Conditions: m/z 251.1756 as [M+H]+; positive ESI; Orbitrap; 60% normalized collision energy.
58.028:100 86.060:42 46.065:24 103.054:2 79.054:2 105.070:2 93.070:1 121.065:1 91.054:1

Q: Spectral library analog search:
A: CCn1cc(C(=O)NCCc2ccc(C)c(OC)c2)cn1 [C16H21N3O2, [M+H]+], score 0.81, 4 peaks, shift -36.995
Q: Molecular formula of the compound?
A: C14H22N2O2
Q: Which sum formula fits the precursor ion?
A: C14H23N2O2+
Q: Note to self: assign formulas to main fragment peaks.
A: 86.060 C4H8NO+, 58.028 C2H4NO+, 46.065 C2H8N+
Q: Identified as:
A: rivastigmine
Q: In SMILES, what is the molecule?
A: CCN(C)C(=O)Oc1cccc(C(C)N(C)C)c1
